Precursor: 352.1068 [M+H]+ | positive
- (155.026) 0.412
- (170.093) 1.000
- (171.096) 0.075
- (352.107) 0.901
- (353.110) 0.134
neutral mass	351.0986
formula	C16H18ClN3O4
fragments	170.093 C7H12N3O2+, 155.026 C8H8ClO+
smiles	n1[nH]c(=O)oc1C1CCCN(C(=O)Cc2cc(Cl)ccc2OC)C1
instrument	Bruker timsTOF Pro 2
collision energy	20 eV
